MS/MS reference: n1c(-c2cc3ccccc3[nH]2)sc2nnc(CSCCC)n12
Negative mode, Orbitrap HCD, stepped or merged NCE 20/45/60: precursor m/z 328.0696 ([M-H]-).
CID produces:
57.9753[18]
83.9910[5]
111.9971[6]
141.0455[100]
155.0486[20]
253.0422[12] [C12H7N5S-]
328.0691[93] [C15H14N5S2-]
